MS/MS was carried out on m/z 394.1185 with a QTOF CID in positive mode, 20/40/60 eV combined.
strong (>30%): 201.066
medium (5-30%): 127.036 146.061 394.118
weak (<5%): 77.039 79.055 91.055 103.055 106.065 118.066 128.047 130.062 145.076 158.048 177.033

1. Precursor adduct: [M+H]+
2. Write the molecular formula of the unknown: C19H15F4N3O2
3. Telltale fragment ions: 91.055 = benzyl/tropylium; 77.039 = phenyl
4. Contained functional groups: amide; benzene ring; pyrazole; trifluoromethyl; aryl fluoride
5. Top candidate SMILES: Cc1ccc(-n2[nH]c(C(=O)NC(c3ccc(F)cc3)C(F)(F)F)cc2=O)cc1
